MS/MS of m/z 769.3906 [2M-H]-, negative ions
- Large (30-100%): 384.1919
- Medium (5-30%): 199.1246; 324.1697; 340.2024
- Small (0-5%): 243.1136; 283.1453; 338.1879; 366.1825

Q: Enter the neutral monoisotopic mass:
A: 385.2002
Q: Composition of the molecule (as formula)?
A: C21H27N3O4
Q: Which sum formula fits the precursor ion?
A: C42H53N6O8-
Q: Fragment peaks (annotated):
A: 384.1919 C21H26N3O4-, 340.2024 C20H26N3O2-, 283.1453 C17H19N2O2-, 199.1246 C13H15N2-
Q: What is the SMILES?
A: Cc1nn(-c2ccc(C(=O)NC(C)C3CCOC3)cc2)c(C)c1CCC(=O)O
Q: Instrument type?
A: Bruker timsTOF Pro 2
Q: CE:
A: 60 eV
Q: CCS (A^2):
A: 270.7
